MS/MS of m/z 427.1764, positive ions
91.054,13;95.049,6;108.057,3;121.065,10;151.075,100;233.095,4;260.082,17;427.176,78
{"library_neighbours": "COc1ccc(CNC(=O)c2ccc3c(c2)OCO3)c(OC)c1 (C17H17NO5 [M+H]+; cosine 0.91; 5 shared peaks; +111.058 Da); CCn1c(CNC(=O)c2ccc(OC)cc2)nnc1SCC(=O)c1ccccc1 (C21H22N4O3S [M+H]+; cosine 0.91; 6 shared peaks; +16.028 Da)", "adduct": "[M+H]+", "formula": "C25H22N4O3", "fragments": "260.082 C16H10N3O+, 151.075 C9H11O2+, 121.065 C8H9O+, 95.049 C6H7O+, 91.054 C7H7+", "smiles": "COc1cc(CNC(=O)c2cnc(-c3ccccc3)nc2-c2ccncc2)cc(OC)c1", "instrument": "Orbitrap ID-X", "collision_energy": "stepped or merged NCE 20/45/60"}
